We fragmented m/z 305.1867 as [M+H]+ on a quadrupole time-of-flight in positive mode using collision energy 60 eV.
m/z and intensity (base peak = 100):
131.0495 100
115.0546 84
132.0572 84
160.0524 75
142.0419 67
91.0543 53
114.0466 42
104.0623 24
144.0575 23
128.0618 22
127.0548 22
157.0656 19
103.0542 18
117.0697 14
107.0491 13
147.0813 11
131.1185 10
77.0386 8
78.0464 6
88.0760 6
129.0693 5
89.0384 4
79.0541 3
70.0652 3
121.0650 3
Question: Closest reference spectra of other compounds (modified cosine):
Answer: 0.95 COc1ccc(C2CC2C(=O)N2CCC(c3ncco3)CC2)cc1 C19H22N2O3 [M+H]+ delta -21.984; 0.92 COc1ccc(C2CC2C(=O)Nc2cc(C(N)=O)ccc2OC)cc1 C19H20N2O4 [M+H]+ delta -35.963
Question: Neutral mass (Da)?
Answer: 304.1787
Question: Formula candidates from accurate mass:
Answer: C17H24N2O3 (+2.4 ppm), C15H29O4P (-3.0 ppm), C12H25ClN6O (+5.2 ppm); 15 CHNOPSFCl formulas within 10 ppm
Question: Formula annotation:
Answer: C17H24N2O3
Question: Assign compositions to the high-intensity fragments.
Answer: 160.0524 C10H8O2+; 142.0419 C10H6O+; 132.0572 C9H8O+; 131.0495 C9H7O+; 115.0546 C9H7+
Question: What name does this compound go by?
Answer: 2-{4-[2-(4-methoxyphenyl)cyclopropanecarbonyl]piperazin-1-yl}ethan-1-ol
Question: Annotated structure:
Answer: COc1ccc(C2CC2C(=O)N2CCN(CCO)CC2)cc1
